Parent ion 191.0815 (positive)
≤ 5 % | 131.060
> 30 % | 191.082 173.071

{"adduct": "[M+H]+", "formula": "C10H10N2O2", "class": "Organoheterocyclic compounds > Benzimidazoles", "name": "Procodazole", "smiles": "O=C(O)CCc1nc2ccccc2[nH]1", "instrument": "Orbitrap ID-X", "collision_energy": "20% (normalized)"}
